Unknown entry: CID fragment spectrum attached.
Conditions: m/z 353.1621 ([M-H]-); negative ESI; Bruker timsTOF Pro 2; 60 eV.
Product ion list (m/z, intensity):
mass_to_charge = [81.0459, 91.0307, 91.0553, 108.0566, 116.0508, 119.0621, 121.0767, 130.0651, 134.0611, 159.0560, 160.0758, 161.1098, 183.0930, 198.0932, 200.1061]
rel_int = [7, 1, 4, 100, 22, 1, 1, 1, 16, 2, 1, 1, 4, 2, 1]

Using [M-H]-, the arithmetic 353.1621 + 1.0073 gives 354.1694 Da for M.
Only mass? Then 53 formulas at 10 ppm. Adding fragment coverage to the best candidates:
C19H22N4O3 +0.5 ppm, 100%
C12H22N10OS -1.4 ppm, 100%
C16H23FN4O4 -2.7 ppm, 100%
C17H19FN8 -6.5 ppm, 100%
C17H19FN8 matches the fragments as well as C19H22N4O3; still, the formula is C19H22N4O3 (+0.5 ppm, RDBE 11).
Top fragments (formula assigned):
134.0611 C8H8NO-, loss of C11H13N3O2
116.0508 C8H6N-, loss of C11H15N3O3
108.0566 C5H6N3-, loss of C14H15NO3
91.0553 C7H7-, loss of C12H14N4O3
Fragment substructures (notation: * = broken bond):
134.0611 *NC(=O)c1ccc(C)cc1
108.0566 *n1cc(C2CC2)nn1
91.0553 *c1ccc(C)cc1
Confirmed: C1CC1c1cn(C2CC(C(=O)O)CC2NC(=O)c2ccc(C)cc2)nn1 (C19H22N4O3).
